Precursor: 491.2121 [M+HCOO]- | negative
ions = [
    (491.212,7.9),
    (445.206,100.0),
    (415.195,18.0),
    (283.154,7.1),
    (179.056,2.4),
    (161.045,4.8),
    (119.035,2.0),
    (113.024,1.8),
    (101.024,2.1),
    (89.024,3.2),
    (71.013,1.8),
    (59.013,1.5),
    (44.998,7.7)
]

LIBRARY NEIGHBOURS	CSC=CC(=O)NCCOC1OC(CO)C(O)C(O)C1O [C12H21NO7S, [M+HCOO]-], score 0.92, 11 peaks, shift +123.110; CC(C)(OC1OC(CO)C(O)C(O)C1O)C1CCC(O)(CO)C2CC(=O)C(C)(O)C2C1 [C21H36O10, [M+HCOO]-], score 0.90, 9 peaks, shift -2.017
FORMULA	C21H34O10
FRAGMENTS	445.206 C21H33O10-, 415.195 C20H31O9-, 283.154 C15H23O5-, 161.045 C6H9O5-, 44.998 CHO2-
NP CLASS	Terpenoids > Sesquiterpenoids
GROUPS	lactone; ketone; alcohol; glycoside
SMILES	CC(=O)C1CC(C(C)(C)OC2OC(CO)C(O)C(O)C2O)CCC2(CO)OC(=O)CC12
MAIN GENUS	Atractylodes
INSTRUMENT	Orbitrap ID-X
COLLISION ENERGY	NCE 20
